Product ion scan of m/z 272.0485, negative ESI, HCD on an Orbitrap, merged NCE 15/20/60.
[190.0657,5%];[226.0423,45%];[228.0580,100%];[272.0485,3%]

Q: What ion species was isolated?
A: [M-H]-
Q: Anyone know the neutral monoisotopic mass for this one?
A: 273.0557
Q: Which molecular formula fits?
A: C15H12ClNO2
Q: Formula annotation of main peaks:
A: 228.0580 C14H11ClN-, 226.0423 C14H9ClN-, 190.0657 C14H8N-
Q: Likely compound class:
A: Carbazoles
Q: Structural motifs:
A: carboxylic acid, benzene ring, indole, aryl chloride
Q: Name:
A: carprofen
Q: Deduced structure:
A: CC(C(=O)O)c1ccc2c(c1)[nH]c1ccc(Cl)cc12
